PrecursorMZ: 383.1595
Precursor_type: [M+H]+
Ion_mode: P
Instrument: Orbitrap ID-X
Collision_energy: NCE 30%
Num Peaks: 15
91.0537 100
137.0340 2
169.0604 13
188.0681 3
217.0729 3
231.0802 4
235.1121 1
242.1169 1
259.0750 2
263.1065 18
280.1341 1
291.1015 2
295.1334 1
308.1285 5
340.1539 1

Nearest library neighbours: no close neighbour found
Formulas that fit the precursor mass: C21H22N2O5 (-1.7 ppm), C18H23FN2O6 (-4.7 ppm), C14H19F5N6O (-4.8 ppm); 53 CHNOPSFCl formulas within 5 ppm
Which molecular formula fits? C21H22N2O5
Peaks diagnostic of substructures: 91.0537 = benzyl/tropylium
Functional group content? ester; methoxy; urea; benzene ring
Tentative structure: COC(=O)C1=C(C)NC(=O)NC1c1ccc(OCc2ccccc2)c(OC)c1
